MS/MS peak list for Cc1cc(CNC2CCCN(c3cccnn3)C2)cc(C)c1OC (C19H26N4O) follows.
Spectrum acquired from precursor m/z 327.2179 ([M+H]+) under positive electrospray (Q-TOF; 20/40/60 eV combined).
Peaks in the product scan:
79.055(2) C6H7+
91.055(6) C7H7+
105.070(10) C8H9+
106.078(4) C8H10+
133.065(3) C9H9O+
134.073(6) C7H8N3+
149.097(100) C10H13O+
327.218(13) C19H27N4O+
